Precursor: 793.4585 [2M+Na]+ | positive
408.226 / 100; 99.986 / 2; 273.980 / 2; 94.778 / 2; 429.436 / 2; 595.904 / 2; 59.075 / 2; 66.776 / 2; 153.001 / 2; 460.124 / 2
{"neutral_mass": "385.2365", "formula": "C22H31N3O3", "rdbe": "9", "groups": "amide, methoxy, tertiary amine, benzene ring, indole, piperidine, morpholine", "smiles": "COCCn1cc(C(=O)N2CCC(CN3CCOCC3)CC2)c2ccccc21", "instrument": "Bruker timsTOF Pro 2", "collision_energy": "20/40/60 eV combined", "ccs": "289.3"}
